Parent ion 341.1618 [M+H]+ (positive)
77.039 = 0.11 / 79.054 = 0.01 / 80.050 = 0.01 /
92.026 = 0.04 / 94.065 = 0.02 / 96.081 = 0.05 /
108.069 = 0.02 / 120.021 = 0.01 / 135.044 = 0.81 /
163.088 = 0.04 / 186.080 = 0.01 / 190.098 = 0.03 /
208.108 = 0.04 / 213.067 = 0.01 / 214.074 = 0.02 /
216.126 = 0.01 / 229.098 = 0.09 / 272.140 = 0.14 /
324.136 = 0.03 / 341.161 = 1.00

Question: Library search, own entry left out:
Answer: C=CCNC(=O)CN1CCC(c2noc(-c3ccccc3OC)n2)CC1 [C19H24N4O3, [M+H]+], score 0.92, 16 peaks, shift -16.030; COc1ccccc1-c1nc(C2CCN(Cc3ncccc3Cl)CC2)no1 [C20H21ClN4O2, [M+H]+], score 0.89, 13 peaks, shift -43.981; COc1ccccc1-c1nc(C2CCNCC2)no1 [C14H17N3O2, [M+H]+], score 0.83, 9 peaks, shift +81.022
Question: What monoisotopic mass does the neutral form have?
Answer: 340.1535
Question: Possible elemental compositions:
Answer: C18H20N4O3 (+2.9 ppm), C9H25N8O2PS (-4.0 ppm), C10H25ClN8OS (-4.5 ppm), C15H26F2O4S (+7.5 ppm); 48 CHNOPSFCl formulas within 10 ppm
Question: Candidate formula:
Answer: C18H20N4O3
Question: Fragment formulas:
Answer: 272.140 C15H18N3O2+, 229.098 C13H13N2O2+, 77.039 C6H5+
Question: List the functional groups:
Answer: methoxy, tertiary amine, benzene ring, piperidine
Question: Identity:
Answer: 4-[5-(2-methoxyphenyl)-1,2,4-oxadiazol-3-yl]-1-[(1,2-oxazol-3-yl)methyl]piperidine
Question: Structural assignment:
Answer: COc1ccccc1-c1nc(C2CCN(Cc3ccon3)CC2)no1
Question: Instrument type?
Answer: Bruker timsTOF Pro 2
Question: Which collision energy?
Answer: stepped 20/40/60 eV
Question: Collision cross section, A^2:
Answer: 176.8
